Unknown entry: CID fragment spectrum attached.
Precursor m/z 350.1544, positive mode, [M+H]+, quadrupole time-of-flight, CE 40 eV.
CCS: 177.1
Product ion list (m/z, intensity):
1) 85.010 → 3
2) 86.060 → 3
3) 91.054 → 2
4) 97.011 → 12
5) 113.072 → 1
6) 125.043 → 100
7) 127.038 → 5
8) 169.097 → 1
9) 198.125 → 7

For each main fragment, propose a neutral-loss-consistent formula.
198.125 C9H16N3O2+; 125.043 C7H9S+
Annotate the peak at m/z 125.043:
C7H9S+
What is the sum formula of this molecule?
C17H23N3O3S
Which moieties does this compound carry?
amide, morpholine, thiophene
In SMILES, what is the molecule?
CC(C)c1nnc(C2CN(C(=O)C(C)(C)c3cccs3)CCO2)o1
